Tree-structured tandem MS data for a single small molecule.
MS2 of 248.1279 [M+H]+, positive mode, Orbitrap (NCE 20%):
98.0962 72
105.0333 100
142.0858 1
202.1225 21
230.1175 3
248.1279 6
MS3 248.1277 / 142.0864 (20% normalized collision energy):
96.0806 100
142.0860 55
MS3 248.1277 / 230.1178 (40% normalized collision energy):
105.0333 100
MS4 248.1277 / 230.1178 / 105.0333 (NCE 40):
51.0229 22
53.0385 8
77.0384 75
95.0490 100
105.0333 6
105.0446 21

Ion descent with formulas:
C14H18NO3+, minus C7H6O gives C7H12NO2+
C14H18NO3+, minus H2O gives C14H16NO2+, minus C7H11NO gives C7H5O+
Q: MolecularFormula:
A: C14H17NO3
Q: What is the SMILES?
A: CC1(C(=O)O)CCCCN1C(=O)c1ccccc1
